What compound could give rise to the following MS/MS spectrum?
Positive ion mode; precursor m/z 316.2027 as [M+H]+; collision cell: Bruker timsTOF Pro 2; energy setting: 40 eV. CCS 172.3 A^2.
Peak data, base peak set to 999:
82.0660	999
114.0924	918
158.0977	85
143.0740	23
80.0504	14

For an [M+H]+ ion, the uncharged species has mass 316.2027 - 1.0073 = 315.1954 Da.
Candidate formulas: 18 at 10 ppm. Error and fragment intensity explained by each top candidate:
C18H25N3O2 +2.4 ppm, 100%
C11H22FN9O +7.3 ppm, 96%
C13H23F2N7 -9.1 ppm, 96%
C18H25N3O2 was retained as the molecular formula: +2.4 ppm, RDBE 8, best fragment agreement.
Assign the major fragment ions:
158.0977 C11H12N+, loss of C7H14N2O2
114.0924 C6H12NO+, loss of C12H14N2O
82.0660 C5H8N+, loss of C13H18N2O2
Hence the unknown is c1(CCNC(=O)C2CC(OC)CN2C)c[nH]c2c(C)cccc12, corresponding to C18H25N3O2.
